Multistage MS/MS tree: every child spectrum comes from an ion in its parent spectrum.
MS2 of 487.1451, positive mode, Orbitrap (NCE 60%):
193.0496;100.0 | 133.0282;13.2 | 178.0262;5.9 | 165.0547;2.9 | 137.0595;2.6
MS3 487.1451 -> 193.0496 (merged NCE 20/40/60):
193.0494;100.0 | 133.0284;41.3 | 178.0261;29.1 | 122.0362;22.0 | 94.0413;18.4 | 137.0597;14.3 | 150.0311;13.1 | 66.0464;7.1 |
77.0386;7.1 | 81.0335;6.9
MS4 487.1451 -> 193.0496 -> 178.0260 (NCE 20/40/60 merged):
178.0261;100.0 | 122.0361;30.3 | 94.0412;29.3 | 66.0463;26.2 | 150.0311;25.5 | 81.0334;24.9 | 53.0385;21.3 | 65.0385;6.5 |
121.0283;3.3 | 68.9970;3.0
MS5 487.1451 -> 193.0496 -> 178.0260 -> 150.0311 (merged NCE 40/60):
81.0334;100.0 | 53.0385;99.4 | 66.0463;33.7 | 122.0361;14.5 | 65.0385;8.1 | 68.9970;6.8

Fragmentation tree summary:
C21H27O13+ -(C11H18O9)-> C10H9O4+ -(CH3)-> C9H6O4+ -(CO)-> C8H6O3+
How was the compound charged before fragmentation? [M+H]+. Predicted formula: C21H26O13. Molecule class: Phenylpropanoids and polyketides > Coumarins and derivatives. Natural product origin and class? Shikimates and Phenylpropanoids; Coumarins; Simple coumarins. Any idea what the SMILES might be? COc1cc2ccc(=O)oc2cc1OC1OC(COC2OCC(O)C(O)C2O)C(O)C(O)C1O. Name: Fabiatrin. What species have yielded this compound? Atractylodes lancea.
